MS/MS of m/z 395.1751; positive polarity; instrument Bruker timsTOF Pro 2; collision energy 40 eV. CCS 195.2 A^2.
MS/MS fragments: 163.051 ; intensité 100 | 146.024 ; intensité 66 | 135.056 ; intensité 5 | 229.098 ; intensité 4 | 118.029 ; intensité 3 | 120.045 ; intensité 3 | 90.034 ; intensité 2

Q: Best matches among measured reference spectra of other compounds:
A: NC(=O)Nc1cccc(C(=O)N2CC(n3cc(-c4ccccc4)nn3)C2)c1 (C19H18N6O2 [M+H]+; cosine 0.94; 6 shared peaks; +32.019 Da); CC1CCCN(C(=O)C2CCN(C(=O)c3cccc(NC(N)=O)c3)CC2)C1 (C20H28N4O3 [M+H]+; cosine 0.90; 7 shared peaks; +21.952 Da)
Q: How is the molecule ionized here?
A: [M+H]+
Q: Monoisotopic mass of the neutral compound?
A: 394.1675
Q: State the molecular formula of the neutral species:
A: C18H26N4O4S
Q: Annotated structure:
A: C1CC(S(=O)(=O)NC2CCCC2)CN(C(=O)c2cccc(NC(N)=O)c2)C1
